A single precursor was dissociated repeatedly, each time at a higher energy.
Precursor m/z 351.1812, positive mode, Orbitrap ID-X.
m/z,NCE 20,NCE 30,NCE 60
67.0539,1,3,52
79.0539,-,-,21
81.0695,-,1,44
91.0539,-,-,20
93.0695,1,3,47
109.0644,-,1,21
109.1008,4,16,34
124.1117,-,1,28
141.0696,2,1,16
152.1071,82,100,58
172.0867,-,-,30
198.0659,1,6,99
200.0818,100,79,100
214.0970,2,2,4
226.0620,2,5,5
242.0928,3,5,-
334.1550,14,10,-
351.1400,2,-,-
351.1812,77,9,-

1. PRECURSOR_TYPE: [M+H]+
2. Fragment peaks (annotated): 334.1550 C20H20N3O2+, 200.0818 C11H10N3O+, 198.0659 C11H8N3O+, 172.0867 C10H10N3+, 152.1071 C9H14NO+, 124.1117 C8H14N+, 109.1008 C8H13+, 109.0644 C7H9O+
3. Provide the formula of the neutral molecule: C20H22N4O2
4. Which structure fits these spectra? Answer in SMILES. c12cc(NC(=O)CC3CC4CCC(C3)N4)ccc1nc(-c1ccco1)[nH]2
